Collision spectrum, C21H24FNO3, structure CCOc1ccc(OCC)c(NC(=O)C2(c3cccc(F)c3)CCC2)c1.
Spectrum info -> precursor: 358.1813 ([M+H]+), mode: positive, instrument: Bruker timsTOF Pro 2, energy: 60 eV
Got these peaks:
83.030 4
101.039 10
109.046 100 C7H6F+
121.046 21 C8H6F+
125.048 3
127.055 4
128.062 4 C10H8+
129.071 7
133.046 4 C9H6F+
134.053 13 C9H7F+
147.061 6 C10H8F+
149.077 15 C10H10F+
Collision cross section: 186.1
